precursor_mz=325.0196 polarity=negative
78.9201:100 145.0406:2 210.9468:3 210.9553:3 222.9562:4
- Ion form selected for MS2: [M-H]-
- Calculate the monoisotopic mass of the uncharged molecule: 326.0266
- MolecularFormula: C13H15BrN2O3
- What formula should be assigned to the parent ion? C13H14BrN2O3-
- Tentative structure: CCC(OC)C(=O)N1CC(=O)Nc2cc(Br)ccc21
- Annotated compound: 7-bromo-4-(2-methoxybutanoyl)-1,2,3,4-tetrahydroquinoxalin-2-one
- Which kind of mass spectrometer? Bruker timsTOF Pro 2
- Which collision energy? 60 eV
- Collision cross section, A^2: 165.3
